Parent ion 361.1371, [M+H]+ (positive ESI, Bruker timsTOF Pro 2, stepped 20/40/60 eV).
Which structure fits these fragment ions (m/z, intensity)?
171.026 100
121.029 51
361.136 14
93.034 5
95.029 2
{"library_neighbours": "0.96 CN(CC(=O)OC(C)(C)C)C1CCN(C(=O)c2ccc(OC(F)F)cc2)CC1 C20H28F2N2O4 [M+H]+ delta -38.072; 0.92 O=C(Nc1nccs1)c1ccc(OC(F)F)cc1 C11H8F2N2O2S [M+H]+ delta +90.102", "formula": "C19H18F2N2O3", "precursor_ion": "C19H19F2N2O3+", "fragments": "171.026 C8H5F2O2+, 121.029 C7H5O2+, 93.034 C6H5O+", "groups": "amide; lactam; benzene ring", "smiles": "CN(C(=O)c1ccc(OC(F)F)cc1)C1CCN(c2ccccc2)C1=O"}
